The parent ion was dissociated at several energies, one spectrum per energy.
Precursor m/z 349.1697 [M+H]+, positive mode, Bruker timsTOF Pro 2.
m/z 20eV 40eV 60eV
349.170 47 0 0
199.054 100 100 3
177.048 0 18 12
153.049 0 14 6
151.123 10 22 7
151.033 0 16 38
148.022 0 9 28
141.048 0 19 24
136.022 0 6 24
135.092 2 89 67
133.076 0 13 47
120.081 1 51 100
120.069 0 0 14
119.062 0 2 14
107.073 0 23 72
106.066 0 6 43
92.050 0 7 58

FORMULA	C17H24N4O2S
SMILES	Cc1cccnc1CCNS(=O)(=O)c1cn(C)nc1C1CCCC1
